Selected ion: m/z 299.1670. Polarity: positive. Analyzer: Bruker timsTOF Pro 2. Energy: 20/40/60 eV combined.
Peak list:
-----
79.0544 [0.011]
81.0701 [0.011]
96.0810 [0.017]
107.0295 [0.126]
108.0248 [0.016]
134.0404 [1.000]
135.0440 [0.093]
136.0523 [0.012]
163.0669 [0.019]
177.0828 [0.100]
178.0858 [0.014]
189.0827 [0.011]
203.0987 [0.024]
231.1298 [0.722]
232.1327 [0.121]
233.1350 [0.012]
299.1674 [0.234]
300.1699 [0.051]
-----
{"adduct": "[M+H]+", "neutral_mass": "298.1594", "precursor_ion": "C17H20FN4+", "fragments": "231.1298 C14H16FN2+; 134.0404 C8H5FN+; 107.0295 C7H4F+", "formula": "C17H19FN4", "groups": "tertiary amine; nitrile; benzene ring; piperidine; pyrazole; aryl fluoride", "smiles": "N#Cc1cc(F)ccc1CN1CCCCC1Cn1cccn1"}
